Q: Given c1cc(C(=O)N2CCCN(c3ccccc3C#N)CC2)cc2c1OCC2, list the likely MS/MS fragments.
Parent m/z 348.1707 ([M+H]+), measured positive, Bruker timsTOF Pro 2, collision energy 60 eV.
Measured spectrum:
mass/charge,abundance,assignment
65.039,3.3,C5H5+
91.054,53.6,C7H7+
119.050,35.2,C8H7O+
147.045,100.0,C9H7O2+
